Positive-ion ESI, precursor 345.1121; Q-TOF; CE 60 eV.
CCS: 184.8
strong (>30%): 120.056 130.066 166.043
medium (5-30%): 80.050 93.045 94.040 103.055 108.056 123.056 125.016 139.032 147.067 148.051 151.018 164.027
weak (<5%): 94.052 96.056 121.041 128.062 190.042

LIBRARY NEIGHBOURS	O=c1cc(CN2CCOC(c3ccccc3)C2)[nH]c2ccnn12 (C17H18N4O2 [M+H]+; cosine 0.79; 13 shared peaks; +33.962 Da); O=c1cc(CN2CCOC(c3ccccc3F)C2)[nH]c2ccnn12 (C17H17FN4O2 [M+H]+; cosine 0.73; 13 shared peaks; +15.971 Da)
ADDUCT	[M+H]+
CANDIDATE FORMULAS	C17H17ClN4O2 (+2.4 ppm), C11H24N2O6S2 (-8.0 ppm), C22H17ClN2 (-9.3 ppm); 90 CHNOPSFCl formulas within 10 ppm
FORMULA	C17H17ClN4O2
FRAGMENTS	166.043 C9H9ClN+; 130.066 C9H8N+; 120.056 C6H6N3+
SMILES	O=c1cc(CN2CCOC(c3ccc(Cl)cc3)C2)[nH]c2ccnn12
NAME	5-{[2-(4-chlorophenyl)morpholin-4-yl]methyl}-4H,7H-pyrazolo[1,5-a]pyrimidin-7-one
